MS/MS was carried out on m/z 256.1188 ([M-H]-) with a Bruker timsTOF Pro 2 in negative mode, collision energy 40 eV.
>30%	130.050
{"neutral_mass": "257.1263", "formula": "C12H19NO5", "rdbe": "4", "groups": "carboxylic acid, amide, morpholine", "smiles": "O=C(O)C1CN(C(=O)CCC2CCCO2)CCO1"}
